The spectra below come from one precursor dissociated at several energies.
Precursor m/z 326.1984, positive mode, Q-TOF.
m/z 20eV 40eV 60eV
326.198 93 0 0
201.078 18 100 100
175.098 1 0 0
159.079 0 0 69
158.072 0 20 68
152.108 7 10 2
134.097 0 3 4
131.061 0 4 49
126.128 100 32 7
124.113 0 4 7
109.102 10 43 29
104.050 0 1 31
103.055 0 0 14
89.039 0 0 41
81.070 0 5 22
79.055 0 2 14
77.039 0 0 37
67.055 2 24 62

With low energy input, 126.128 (C8H16N+) is the prominent product ion; with high energy input, 201.078 (C10H9N4O+) is.
1. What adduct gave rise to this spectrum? [M+H]+
2. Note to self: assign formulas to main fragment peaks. 201.078 C10H9N4O+, 158.072 C9H8N3+, 152.108 C9H14NO+, 131.061 C8H7N2+, 126.128 C8H16N+, 109.102 C8H13+, 104.050 C7H6N+, 89.039 C7H5+
3. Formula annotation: C18H23N5O
4. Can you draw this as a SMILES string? O=C(NCc1cccc(-n2cncn2)c1)N1CCCC2CCCC21
